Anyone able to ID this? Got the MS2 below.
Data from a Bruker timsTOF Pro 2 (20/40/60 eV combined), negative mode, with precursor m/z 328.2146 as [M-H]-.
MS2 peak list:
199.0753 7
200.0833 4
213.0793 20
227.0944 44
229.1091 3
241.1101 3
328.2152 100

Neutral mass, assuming [M-H]-: 328.2146 + 1.0073 = 329.2219 Da.
There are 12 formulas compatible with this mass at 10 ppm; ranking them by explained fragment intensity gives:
C10H29ClFN9 +0.1 ppm, 96%
C18H27N5O +1.0 ppm, 96%
C18H35NS2 +2.4 ppm, 62%
Candidate C18H27N5O preferred (+1.0 ppm, RDBE 8); candidates such as C10H29ClFN9 achieve the same coverage only with more heteroatom kinds.
Can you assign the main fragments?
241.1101 C13H13N4O-, loss of C5H13N
227.0944 C12H11N4O-, loss of C6H15N
213.0793 C11H9N4O-, loss of C7H17N
200.0833 C11H10N3O-, loss of C7H16N2
199.0753 C11H9N3O-, loss of C7H17N2
Record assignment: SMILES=Cc1nc(-c2ccc(N(C)CCC(N)C(C)C)nc2)[nH]c(=O)c1C; formula=C18H27N5O
